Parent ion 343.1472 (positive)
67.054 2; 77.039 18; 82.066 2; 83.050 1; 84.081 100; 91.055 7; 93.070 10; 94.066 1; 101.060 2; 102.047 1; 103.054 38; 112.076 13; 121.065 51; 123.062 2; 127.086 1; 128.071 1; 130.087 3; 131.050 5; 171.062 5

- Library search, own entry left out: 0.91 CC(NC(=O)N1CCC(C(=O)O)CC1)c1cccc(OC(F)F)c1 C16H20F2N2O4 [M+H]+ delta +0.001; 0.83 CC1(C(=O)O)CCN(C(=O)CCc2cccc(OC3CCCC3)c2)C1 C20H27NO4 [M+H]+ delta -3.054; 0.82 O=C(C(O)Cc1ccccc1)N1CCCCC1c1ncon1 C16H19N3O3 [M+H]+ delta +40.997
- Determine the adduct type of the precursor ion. [M+H]+
- Empirical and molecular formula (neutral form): C16H20F2N2O4
- Can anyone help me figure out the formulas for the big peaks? 131.050 C9H7O+; 121.065 C8H9O+; 112.076 C6H10NO+; 103.054 C8H7+; 93.070 C7H9+; 91.055 C7H7+; 84.081 C5H10N+; 77.039 C6H5+
- Diagnostic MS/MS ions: 91.055 = benzyl/tropylium, 84.081 = tetrahydropyridinium (piperidine type), 77.039 = phenyl
- Substructures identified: carboxylic acid; urea; benzene ring; piperidine
- Top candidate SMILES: CC(NC(=O)N1CCCC(C(=O)O)C1)c1cccc(OC(F)F)c1
- What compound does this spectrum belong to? (3R)-1-({1-[3-(difluoromethoxy)phenyl]ethyl}carbamoyl)piperidine-3-carboxylic acid
- Instrument: Bruker timsTOF Pro 2
- Collision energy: 60 eV
- CCS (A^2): 172.0
